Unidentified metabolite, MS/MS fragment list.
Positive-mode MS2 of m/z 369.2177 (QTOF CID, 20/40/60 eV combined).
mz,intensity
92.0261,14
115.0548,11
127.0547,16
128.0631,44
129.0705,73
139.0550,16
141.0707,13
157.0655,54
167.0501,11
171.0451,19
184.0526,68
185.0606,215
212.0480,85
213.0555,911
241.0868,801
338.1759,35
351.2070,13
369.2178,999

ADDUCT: [M+H]+
NEUTRAL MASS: 368.2100
PRECURSOR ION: C22H29N2O3+
FRAGMENTS: 241.0868 C15H13O3+, 213.0555 C13H9O3+, 185.0606 C12H9O2+
FORMULA: C22H28N2O3
RDBE: 10
GROUPS: amide; secondary amine; benzene ring; piperidine
SMILES: CCOc1ccccc1Oc1ccccc1C(=O)N1CCCC(CNC)C1
